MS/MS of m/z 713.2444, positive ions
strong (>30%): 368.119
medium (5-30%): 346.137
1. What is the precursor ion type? [2M+Na]+
2. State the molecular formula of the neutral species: C18H17F2N3O2
3. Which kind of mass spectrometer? Bruker timsTOF Pro 2
4. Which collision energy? 40 eV
5. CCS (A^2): 254.7
